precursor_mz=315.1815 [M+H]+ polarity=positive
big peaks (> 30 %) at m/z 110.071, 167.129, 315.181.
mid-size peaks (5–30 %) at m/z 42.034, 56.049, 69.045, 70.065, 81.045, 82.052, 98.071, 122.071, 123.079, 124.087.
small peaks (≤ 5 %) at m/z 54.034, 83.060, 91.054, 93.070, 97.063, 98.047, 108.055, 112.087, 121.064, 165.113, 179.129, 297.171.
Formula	C17H22N4O2
Fragments	167.129 C8H15N4+; 124.087 C6H10N3+; 123.079 C6H9N3+; 110.071 C5H8N3+; 98.071 C4H8N3+; 82.052 C4H6N2+; 69.045 C3H5N2+; 42.034 C2H4N+
Rdbe	9
Smiles	Cc1ccc(OCC(=O)N2CCN(c3nccn3C)CC2)cc1
Instrument	Orbitrap ID-X, MSn scans merged into one pseudo-MS2
Collision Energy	NCE 20/40/45/60 merged
